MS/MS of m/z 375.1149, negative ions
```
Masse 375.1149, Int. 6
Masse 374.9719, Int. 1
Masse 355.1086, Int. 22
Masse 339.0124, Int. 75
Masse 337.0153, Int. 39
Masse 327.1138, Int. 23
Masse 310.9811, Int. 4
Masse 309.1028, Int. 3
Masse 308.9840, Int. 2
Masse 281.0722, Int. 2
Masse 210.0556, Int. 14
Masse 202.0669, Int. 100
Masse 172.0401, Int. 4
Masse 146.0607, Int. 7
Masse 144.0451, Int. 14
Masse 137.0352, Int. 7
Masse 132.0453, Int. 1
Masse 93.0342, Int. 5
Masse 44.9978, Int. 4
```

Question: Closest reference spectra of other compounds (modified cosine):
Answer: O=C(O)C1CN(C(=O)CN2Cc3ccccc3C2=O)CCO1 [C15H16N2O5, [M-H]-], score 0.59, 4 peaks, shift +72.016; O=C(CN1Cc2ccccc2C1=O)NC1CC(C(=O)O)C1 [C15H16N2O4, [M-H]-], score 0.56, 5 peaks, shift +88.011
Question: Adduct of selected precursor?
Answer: [M-H]-
Question: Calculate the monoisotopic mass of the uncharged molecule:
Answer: 376.1223
Question: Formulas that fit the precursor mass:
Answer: C22H17FN2O3 (-0.4 ppm), C16H31Cl2FS2 (-1.7 ppm), C17H20N4O4S (+4.4 ppm); 67 CHNOPSFCl formulas within 5 ppm
Question: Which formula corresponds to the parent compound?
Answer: C22H17FN2O3
Question: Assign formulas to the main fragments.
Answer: 355.1086 C22H15N2O3-; 327.1138 C21H15N2O2-; 202.0669 C12H9FNO-
Question: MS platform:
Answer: Orbitrap ID-X
Question: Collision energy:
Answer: NCE 20
